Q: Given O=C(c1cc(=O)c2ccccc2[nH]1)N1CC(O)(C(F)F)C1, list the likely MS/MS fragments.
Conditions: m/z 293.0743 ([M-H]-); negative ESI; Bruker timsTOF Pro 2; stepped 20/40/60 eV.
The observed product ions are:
273.068	54
253.062	20
225.067	56
213.067	21
209.072	57
204.047	24
196.041	38
182.061	28
168.045	26
144.046	100
143.037	32
115.043	23
